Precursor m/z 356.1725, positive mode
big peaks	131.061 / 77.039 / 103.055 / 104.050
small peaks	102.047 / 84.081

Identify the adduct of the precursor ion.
[M+H]+
Neutral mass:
355.1644
Formula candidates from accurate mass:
C11H27ClN7O2P (0.0 ppm), C18H21N5O3 (+2.2 ppm), C15H28ClF2N3S (-2.3 ppm), C15H25N5O3S (-7.3 ppm), C23H21N3O (-9.1 ppm); 46 CHNOPSFCl formulas within 10 ppm
Neutral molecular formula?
C18H21N5O3
Peak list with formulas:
131.061 C8H7N2+; 77.039 C6H5+
Characteristic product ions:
77.039 = phenyl
What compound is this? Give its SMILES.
CN(C(=O)Cn1ncc2ccccc21)C1COCC1Oc1cnn(C)c1
MS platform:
Bruker timsTOF Pro 2
Collision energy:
60 eV
Collision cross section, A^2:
178.1
